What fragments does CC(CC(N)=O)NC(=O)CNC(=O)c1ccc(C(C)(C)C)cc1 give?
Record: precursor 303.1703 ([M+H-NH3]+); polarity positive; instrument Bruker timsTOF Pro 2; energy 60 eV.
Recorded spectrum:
77.0389 8 C6H5+
79.0543 4 C6H7+
91.0546 39
93.0706 5
103.0537 4
105.0702 43
115.0551 8 C9H7+
117.0701 17 C9H9+
118.0779 67 C9H10+
131.0869 4 C10H11+
133.1019 14 C10H13+
146.0731 47 C10H10O+
161.0971 100 C11H13O+
Collision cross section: 181.3
